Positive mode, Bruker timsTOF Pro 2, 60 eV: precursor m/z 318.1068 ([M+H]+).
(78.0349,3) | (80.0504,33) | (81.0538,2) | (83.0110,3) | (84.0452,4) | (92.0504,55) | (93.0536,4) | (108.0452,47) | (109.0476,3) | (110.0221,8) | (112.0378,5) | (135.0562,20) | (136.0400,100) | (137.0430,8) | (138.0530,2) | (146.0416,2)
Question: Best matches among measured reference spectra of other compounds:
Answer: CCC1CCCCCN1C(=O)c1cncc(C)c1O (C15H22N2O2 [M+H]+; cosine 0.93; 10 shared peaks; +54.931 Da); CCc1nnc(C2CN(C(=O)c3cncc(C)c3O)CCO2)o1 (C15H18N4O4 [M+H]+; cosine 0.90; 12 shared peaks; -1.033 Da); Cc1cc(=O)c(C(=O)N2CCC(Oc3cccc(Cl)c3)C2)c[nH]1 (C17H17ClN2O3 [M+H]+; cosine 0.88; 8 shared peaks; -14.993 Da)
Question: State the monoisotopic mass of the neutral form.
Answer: 317.0987
Question: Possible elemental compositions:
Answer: C13H14F3N3O3 (+2.5 ppm), C18H20ClNS (-3.1 ppm), C11H11F4N7 (-5.3 ppm), C9H21FN3O4PS (+6.6 ppm); 52 CHNOPSFCl formulas within 10 ppm
Question: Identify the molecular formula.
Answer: C13H14F3N3O3
Question: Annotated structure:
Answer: Cc1cncc(C(=O)NC2CCN(CC(F)(F)F)C2=O)c1O
